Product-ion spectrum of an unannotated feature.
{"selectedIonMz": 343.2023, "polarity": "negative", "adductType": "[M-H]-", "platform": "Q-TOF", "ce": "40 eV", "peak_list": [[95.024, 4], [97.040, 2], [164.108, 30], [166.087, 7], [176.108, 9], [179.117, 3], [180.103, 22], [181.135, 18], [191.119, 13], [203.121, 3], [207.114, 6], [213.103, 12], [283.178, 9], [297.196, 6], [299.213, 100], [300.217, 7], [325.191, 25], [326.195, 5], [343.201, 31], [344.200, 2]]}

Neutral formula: C20H28N2O3. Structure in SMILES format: C(CCc1ccccc1)NC(=O)CN1C(C(=O)O)CC2CCCCC21. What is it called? 1-{[(3-phenylpropyl)carbamoyl]methyl}-octahydro-1H-indole-2-carboxylic acid.
